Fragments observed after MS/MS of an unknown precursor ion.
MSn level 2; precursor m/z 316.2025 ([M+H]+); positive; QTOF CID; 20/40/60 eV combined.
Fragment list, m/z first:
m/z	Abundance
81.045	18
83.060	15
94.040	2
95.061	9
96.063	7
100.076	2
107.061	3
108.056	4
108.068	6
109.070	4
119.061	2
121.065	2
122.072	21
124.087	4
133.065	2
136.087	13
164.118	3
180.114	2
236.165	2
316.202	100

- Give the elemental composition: C18H25N3O2
- Translate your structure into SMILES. CC(C)c1ccccc1OCC(O)CN1CCn2cncc2C1
